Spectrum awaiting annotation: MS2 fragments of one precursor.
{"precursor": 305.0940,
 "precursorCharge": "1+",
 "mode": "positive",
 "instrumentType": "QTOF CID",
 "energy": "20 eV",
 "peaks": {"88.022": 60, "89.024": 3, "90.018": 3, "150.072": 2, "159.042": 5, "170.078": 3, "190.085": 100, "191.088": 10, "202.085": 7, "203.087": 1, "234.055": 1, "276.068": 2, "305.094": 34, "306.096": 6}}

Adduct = [M+H]+
Formula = C13H15F3N2OS
Groups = amide, secondary amine, thioether, benzene ring, trifluoromethyl
Smiles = CN(Cc1ccccc1C(F)(F)F)C(=O)C1CSCN1
